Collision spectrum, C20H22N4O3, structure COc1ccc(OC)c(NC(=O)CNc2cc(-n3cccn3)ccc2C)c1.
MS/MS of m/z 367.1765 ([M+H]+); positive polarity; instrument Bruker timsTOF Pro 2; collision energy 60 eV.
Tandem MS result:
91.055 38
117.058 53
118.066 34
130.066 50
131.074 47
132.077 39
139.064 28
144.069 29
145.076 22
157.077 75
158.085 96
159.092 61
169.076 29
170.077 43
171.080 60
186.103 100
